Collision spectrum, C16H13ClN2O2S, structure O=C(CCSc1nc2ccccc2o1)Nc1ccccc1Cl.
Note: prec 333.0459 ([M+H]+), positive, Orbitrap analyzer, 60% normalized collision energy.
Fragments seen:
weak (below 5%): m/z 99.000	119.073 [C8H9N+]	147.068
medium (5-30%): m/z 93.057 [C6H7N+]	140.026 [C7H7ClN+]	146.060 [C9H8NO+]	154.042 [C8H9ClN+]	164.026 [C9H7ClN+]	182.037 [C9H9ClNO+]
strong (above 30% of base peak): m/z 55.018 [C3H3O+]	126.010 [C6H5ClN+]	128.026 [C6H7ClN+]	152.016 [C7H6NOS+]	154.005 [C7H5ClNO+]
